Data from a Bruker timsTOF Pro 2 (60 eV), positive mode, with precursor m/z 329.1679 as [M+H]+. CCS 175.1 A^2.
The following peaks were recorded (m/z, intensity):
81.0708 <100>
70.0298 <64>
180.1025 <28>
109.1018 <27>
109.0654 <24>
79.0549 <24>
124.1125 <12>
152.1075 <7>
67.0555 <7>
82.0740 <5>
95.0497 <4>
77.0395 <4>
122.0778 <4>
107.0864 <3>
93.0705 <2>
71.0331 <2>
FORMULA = C16H22F2N2O3
SMILES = CC(C(=O)N1CC(CC(F)F)C1)N1C(=O)C2CCCCC2C1=O
